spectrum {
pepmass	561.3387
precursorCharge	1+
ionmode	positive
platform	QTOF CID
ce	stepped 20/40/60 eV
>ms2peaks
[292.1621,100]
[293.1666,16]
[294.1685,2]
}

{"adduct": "[2M+Na]+", "neutral_mass": "269.1739", "formula": "C13H23N3O3"}
